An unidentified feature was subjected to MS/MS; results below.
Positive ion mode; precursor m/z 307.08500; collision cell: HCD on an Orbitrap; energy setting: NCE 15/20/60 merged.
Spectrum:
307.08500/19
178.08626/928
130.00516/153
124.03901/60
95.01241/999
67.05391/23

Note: [M+H]+ assumed; M = 307.08500 - 1.0073 = 306.0777 Da.
Mass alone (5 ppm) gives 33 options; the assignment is C15H15ClN2O3, error +2.0 ppm, RDBE 9.
Given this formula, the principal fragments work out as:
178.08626 C10H12NO2+, loss of C5H4ClNO
130.00516 C5H5ClNO+, loss of C10H11NO2
124.03901 C6H6NO2+, loss of C9H10ClNO
95.01241 C5H3O2+, loss of C10H13ClN2O
Taken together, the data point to O=C(c1ccco1)N1CCC(Oc2ccncc2Cl)CC1 (C15H15ClN2O3).
Be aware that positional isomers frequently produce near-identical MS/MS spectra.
